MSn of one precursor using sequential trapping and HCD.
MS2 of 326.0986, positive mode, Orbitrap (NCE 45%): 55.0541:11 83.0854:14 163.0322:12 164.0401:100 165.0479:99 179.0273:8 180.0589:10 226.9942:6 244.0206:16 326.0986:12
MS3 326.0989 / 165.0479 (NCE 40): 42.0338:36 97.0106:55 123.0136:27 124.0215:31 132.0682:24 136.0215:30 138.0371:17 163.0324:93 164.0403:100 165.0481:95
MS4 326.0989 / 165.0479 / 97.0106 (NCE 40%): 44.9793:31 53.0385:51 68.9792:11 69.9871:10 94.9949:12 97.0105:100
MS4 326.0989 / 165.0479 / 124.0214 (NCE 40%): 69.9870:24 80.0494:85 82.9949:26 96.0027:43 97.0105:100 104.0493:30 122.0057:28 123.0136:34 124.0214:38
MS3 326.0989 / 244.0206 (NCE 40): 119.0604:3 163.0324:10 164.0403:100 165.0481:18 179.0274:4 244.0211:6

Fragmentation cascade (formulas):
C14H20N3O2S2+, minus C6H11NO2S gives C8H9N2S+, minus C2H3N gives C6H6NS+
C14H20N3O2S2+, minus C6H10 gives C8H10N3O2S2+
1. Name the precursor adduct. [M+H]+
2. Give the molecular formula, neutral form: C14H19N3O2S2
3. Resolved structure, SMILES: Cn1nccc1-c1csc(S(=O)(=O)NC2CCCCC2)c1
4. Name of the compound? N-CYCLOHEXYL-4-(1-METHYL-1H-PYRAZOL-5-YL)THIOPHENE-2-SULFONAMIDE
